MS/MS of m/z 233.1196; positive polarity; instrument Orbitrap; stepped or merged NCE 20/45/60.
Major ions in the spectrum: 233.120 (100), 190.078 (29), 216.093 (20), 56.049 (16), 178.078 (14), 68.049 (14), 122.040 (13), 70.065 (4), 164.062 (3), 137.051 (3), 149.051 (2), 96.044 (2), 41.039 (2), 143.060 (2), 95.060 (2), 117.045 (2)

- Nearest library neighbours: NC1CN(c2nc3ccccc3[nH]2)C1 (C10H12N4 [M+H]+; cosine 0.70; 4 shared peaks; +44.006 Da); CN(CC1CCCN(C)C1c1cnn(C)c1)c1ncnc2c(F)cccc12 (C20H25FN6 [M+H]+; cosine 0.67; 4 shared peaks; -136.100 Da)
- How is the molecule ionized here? [M+H]+
- what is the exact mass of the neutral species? 232.1124
- Possible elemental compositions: C12H13FN4 (-0.4 ppm), C11H20O3S (-4.3 ppm)
- Predicted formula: C12H13FN4
- Deduce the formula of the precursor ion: C12H14FN4+
- Label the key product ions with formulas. 216.093 C12H11FN3+, 190.078 C10H9FN3+, 178.078 C9H9FN3+, 68.049 C4H6N+, 56.049 C3H6N+
- Name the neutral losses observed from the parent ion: H3N (ammonia) to 216.093
- Molecular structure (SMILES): NC1CCc2nnc(-c3ccccc3F)n2C1
